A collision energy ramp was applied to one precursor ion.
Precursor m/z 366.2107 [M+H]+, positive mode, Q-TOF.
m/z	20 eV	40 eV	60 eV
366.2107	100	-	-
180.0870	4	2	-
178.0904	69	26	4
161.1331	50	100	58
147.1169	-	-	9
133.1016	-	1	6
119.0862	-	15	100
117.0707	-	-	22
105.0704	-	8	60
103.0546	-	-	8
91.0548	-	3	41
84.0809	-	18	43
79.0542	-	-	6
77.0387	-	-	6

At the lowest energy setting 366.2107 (C20H32NO3S+) is the base peak; at the highest, 119.0862 (C9H11+) is.
Q: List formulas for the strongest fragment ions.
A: 178.0904 C7H16NO2S+; 161.1331 C12H17+; 119.0862 C9H11+; 117.0707 C9H9+; 105.0704 C8H9+; 91.0548 C7H7+; 84.0809 C5H10N+
Q: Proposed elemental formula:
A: C20H31NO3S
Q: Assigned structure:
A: CCS(=O)(=O)C1CCN(C(=O)C(C)c2cccc(CC(C)C)c2)CC1
